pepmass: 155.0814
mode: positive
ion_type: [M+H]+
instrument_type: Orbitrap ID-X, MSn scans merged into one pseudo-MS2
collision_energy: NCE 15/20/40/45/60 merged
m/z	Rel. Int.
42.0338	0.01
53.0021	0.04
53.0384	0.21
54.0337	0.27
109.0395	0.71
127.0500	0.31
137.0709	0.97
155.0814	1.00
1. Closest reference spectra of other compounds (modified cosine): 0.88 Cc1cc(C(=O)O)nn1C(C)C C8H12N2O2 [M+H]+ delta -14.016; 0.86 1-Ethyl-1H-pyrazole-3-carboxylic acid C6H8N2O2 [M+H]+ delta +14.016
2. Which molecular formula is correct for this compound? C7H10N2O2
3. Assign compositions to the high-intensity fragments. 137.0709 C7H9N2O+, 127.0500 C5H7N2O2+, 109.0395 C5H5N2O+
4. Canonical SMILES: CCn1nc(C(=O)O)cc1C
